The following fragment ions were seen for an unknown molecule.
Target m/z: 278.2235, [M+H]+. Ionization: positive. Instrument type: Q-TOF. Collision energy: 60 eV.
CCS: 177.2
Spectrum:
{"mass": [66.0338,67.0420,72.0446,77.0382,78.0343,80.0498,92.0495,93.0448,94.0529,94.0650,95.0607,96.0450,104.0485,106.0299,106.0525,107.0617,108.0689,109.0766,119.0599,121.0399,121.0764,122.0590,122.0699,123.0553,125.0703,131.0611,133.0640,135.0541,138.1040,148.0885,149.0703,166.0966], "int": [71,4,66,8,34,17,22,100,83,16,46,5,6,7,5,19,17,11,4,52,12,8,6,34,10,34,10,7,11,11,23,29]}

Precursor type [M+H]+; M(neutral) = 278.2235 - 1.0073 = 277.2162 Da.
Candidate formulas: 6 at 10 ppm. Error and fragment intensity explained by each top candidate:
C13H28FN3O2 -1.2 ppm, 17%
C16H27N3O +2.9 ppm, 95%
C14H32NO2P -3.0 ppm, 40%
C9H24FN9 +8.5 ppm, 24%
C13H31N3OS -9.2 ppm, 8%
The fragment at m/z 166.0966 argues against C14H32NO2P, since only C16H27N3O gives a fit, namely C8H12N3O+.
The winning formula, C16H27N3O, shows a +2.9 ppm deviation and RDBE 5.
Which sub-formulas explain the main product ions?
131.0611 C8H7N2+, loss of C8H21NO
123.0553 C6H7N2O+, loss of C10H21N
121.0399 C6H5N2O+, loss of C10H23N
95.0607 C5H7N2+, loss of C11H21NO
94.0529 C5H6N2+, loss of C11H22NO
93.0448 C5H5N2+, loss of C11H23NO
72.0446 C3H6NO+, loss of C13H22N2
Bond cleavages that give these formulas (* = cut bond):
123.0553 *Nc1cc(C(*)=O)ccn1
121.0399 *Nc1cc(C(*)=O)ccn1
95.0607 *Nc1cc(*)ccn1
94.0529 *Nc1cc(*)ccn1
All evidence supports C16H27N3O with the connectivity CCC(CC)(CC)CNc1cc(C(=O)N(C)C)ccn1.
